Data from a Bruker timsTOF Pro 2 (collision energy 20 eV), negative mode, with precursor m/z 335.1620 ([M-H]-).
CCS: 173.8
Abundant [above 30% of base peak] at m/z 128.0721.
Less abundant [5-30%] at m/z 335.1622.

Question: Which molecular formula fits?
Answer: C17H24N2O5
Question: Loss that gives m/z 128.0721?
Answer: C11H13NO3
Question: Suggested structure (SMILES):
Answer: COc1ccc(CCNC(=O)N2CCCC(C(=O)O)C2)c(OC)c1
